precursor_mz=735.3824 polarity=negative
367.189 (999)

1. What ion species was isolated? [2M-H]-
2. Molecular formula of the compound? C19H24N6O2
3. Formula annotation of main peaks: 367.189 C19H23N6O2-
4. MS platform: Bruker timsTOF Pro 2
5. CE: 40 eV
6. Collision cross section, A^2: 273.2
